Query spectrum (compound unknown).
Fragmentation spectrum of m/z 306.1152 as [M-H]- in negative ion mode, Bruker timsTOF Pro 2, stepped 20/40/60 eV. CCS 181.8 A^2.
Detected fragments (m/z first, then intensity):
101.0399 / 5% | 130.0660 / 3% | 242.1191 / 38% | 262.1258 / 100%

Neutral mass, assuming [M-H]-: 306.1152 + 1.0073 = 307.1225 Da.
Candidates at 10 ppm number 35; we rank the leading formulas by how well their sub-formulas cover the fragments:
C16H18FNO4 +1.6 ppm, 100%
C19H17NO3 +5.3 ppm, 100%
C16H21NO3S -5.7 ppm, 100%
C9H15F2N7O3 +6.6 ppm, 100%
No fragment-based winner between C16H18FNO4 and C19H17NO3; C16H18FNO4 is assigned (+1.6 ppm, RDBE 8).
Explaining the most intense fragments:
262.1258 C15H17FNO2-, loss of carbon dioxide (CO2)
242.1191 C15H16NO2-, loss of CHFO2
101.0399 C8H5-, loss of C8H12FNO4
Fragment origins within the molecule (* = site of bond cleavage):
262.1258 *c1cc2c(cc1F)CCN(C(=O)C1CCOCC1)C2
242.1191 *c1cc2c(cc1*)CN(C(=O)C1CCOCC1)CC2
In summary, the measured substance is O=C(O)c1cc2c(cc1F)CCN(C(=O)C1CCOCC1)C2, of composition C16H18FNO4.
